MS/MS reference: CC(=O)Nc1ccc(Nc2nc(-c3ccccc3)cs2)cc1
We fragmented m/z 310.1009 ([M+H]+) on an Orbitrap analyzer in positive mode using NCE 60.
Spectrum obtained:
**large (over 30%)** 91.054 94.065 [C6H8N+] 134.018
**medium (5 to 30%)** 107.060 [C6H7N2+] 135.026 148.021 150.037 175.032 [C9H7N2S+]
